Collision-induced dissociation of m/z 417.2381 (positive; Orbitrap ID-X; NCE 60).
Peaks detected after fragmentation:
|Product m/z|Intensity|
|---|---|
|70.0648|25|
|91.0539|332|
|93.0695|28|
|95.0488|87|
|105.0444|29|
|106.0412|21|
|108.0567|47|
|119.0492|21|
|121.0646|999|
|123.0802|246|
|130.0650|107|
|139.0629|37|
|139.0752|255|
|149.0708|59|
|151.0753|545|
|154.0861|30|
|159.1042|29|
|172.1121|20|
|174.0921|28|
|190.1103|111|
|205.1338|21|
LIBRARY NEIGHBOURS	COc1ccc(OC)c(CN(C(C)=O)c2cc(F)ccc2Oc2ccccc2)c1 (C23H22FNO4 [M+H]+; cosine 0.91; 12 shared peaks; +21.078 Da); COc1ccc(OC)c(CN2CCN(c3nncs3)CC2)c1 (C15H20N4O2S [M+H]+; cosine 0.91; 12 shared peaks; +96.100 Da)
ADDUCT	[M+H]+
FORMULA	C23H32N2O5
PRECURSOR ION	C23H33N2O5+
SMILES	COc1ccc(OC)c(COCC(O)CN2CCN(c3ccccc3OC)CC2)c1
